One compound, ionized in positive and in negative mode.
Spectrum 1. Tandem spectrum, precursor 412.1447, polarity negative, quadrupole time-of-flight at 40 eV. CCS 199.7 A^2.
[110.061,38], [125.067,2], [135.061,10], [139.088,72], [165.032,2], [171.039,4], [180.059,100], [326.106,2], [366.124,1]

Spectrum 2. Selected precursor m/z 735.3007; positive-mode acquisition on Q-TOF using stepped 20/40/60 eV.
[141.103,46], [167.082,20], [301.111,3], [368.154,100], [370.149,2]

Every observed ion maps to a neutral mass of 367.1465 from 412.1447 as [M+HCOO]-, 367.1467 from 735.3007 as [2M+H]+.
Give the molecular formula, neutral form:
C18H23ClFN3O2
Assigned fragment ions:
from the [M+HCOO]- precursor, 180.059 C10H11ClN-; 171.039 C9H9ClF-; 139.088 C7H11N2O-; 135.061 C9H8F-; 110.061 C6H8NO-
Structure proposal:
C(=O)(NC1CN(C(=O)NCC(C)(C)c2cccc(Cl)c2F)C1)C1CC1
